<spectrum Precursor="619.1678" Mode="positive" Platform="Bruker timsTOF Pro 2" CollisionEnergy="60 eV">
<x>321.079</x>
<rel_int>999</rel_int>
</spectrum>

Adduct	[2M+Na]+
Formula	C15H14N4OS
Smiles	Cc1cc(=O)n2nc(N3c4ccccc4CC3C)sc2n1
